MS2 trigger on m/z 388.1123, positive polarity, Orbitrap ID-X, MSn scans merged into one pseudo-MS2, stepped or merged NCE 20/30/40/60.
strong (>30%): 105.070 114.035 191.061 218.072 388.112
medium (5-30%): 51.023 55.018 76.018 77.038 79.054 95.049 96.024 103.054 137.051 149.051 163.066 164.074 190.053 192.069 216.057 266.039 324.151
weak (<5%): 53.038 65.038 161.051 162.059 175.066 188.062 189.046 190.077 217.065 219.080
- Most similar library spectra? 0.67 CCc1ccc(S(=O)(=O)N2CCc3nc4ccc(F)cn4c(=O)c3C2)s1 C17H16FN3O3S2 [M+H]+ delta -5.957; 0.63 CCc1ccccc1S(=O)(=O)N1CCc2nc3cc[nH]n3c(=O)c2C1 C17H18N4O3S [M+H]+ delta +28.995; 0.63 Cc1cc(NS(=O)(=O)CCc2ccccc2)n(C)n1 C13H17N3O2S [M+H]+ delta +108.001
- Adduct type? [M+H]+
- Which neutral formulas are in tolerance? C19H18FN3O3S (-0.7 ppm), C19H15F6NO (-2.0 ppm), C13H21Cl2F2N5O2 (+2.5 ppm), C12H21ClF2N5O3P (+3.0 ppm), C14H27ClNO5PS (+3.7 ppm); 72 CHNOPSFCl formulas within 5 ppm
- Give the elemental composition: C19H18FN3O3S
- The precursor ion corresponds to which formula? C19H19FN3O3S+
- Structure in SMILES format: Cc1cccc(CS(=O)(=O)N2CCc3nc4ccc(F)cn4c(=O)c3C2)c1
